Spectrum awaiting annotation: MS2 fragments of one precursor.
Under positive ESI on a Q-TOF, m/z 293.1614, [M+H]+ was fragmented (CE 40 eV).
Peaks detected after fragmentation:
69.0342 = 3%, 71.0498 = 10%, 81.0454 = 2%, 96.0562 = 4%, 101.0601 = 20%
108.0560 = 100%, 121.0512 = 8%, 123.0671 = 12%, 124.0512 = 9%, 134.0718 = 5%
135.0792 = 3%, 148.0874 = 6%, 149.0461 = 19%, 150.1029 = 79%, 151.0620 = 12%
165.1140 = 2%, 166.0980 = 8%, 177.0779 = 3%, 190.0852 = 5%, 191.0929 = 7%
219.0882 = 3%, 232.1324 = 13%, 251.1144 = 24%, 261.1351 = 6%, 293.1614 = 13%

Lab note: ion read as [M+H]+, so M = 293.1614 - 1.0073 = 292.1541 Da.
10 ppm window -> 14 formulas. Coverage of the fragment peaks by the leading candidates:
C14H20N4O3 +2.0 ppm, 100%
C12H25N2O4P -3.7 ppm, 98%
C13H25ClN2O3 -4.3 ppm, 97%
C8H21N8O2P +5.5 ppm, 85%
C12H17FN8 -6.5 ppm, 92%
Highest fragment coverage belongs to C14H20N4O3, which deviates by +2.0 ppm and has RDBE 7.
Main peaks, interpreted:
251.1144 C11H15N4O3+, loss of propene (C3H6)
151.0620 C6H7N4O+, loss of C8H14O2
149.0461 C6H5N4O+, loss of C8H16O2
123.0671 C5H7N4+, loss of C9H14O3
101.0601 C5H9O2+, loss of C9H12N4O
In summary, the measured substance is COC1(c2nc(-c3cn(C)nc3C(C)C)no2)CCOC1, of composition C14H20N4O3.
